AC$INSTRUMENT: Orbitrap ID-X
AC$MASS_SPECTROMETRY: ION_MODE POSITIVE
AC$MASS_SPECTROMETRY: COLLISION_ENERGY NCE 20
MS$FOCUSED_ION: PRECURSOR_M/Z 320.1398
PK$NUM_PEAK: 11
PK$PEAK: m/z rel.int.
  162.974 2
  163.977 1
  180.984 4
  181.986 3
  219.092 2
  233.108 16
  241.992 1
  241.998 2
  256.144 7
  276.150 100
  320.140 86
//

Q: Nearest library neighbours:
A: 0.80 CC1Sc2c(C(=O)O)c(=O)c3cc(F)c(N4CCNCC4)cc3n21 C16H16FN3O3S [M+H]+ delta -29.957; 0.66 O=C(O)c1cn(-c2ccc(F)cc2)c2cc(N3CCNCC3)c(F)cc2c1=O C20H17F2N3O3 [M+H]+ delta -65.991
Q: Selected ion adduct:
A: [M+H]+
Q: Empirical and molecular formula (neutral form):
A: C16H18FN3O3
Q: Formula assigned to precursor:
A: C16H19FN3O3+
Q: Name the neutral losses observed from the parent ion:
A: CO2 (carbon dioxide) to 276.150
Q: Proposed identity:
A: norfloxacin
Q: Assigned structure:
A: OC(=O)c1cn(CC)c2cc(N3CCNCC3)c(F)cc2c1=O
